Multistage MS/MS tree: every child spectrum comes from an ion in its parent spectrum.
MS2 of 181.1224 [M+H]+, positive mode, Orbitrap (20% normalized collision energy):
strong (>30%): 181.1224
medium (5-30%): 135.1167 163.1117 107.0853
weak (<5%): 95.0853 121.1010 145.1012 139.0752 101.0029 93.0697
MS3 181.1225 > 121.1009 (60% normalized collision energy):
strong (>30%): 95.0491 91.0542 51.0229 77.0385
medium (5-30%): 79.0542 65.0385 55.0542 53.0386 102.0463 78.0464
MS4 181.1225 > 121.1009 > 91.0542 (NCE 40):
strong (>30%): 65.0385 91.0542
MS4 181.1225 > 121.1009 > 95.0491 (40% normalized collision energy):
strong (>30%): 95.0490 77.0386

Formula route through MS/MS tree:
C11H17O2+ -(C2H4O2)-> C9H13+ -(C2H6)-> C7H7+
1. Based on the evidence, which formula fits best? C11H16O2
2. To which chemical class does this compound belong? Organoheterocyclic compounds / Benzofurans
3. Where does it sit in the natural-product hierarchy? Terpenoids / Apocarotenoids / Apocarotenoids (β-)
4. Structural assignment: CC1(C)CCCC2(C)OC(=O)C=C12
5. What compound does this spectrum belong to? Dihydroactinidiolide
6. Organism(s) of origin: Nicotiana tabacum, Vitis vinifera, Centipeda minima, Actinidia polygama, among others
